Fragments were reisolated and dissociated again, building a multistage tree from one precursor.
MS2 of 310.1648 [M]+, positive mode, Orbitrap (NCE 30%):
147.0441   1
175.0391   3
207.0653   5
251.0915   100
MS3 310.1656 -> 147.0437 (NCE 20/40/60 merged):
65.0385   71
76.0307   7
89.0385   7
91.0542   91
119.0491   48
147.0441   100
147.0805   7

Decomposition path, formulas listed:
C16H24NO5+ -(C7H17NO3)-> C9H7O2+
Formula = C16H24NO5+
Np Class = Shikimates and Phenylpropanoids / Phenylpropanoids (C6-C3) / Cinnamic acids and derivatives
Smiles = COc1cc(C=CC(=O)OCC[N+](C)(C)C)cc(OC)c1O
Name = sinapine iodide
